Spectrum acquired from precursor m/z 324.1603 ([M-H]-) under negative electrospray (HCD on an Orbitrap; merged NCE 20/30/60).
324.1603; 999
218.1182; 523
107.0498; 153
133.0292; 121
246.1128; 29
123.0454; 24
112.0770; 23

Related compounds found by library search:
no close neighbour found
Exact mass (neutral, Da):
325.1678
Formulas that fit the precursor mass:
C18H25F2NS (0.0 ppm), C10H21F2N7O3 (+0.6 ppm), C20H23NO3 (-0.7 ppm), C13H29ClN3O2P (-3.1 ppm), C13H20FN7O2 (+4.1 ppm); 16 CHNOPSFCl formulas within 5 ppm
Molecular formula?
C20H23NO3
Q: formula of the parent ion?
C20H22NO3-
Which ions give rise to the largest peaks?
218.1182 C13H16NO2-, 133.0292 C8H5O2-, 107.0498 C7H7O-
Which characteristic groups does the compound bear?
amide; phenol; alcohol; benzene ring; pyrrolidine
Resolved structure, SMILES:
O=C(Cc1ccc(O)cc1)N1CCCC1CC(O)c1ccccc1
